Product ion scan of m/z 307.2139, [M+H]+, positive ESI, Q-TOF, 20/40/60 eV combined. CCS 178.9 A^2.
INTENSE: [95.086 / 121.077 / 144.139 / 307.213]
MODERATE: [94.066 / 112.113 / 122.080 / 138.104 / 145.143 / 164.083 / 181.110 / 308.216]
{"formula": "C16H26N4O2", "smiles": "COCC1CCC(NC(=O)NC2CCc3cn[nH]c3C2)CC1"}
